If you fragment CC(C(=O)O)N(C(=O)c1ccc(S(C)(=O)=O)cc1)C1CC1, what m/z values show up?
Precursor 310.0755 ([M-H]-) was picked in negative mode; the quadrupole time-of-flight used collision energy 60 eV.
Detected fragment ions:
strong (>30%): 78.9866 139.9941 158.0975 155.0170 144.0817
medium (5-30%): 63.9637 76.0339 160.0758 158.0604 133.0651 121.0295 157.0898 167.0175 144.0456 105.0352 102.0354 160.0404
weak (<5%): 90.0467 154.0083 160.0814
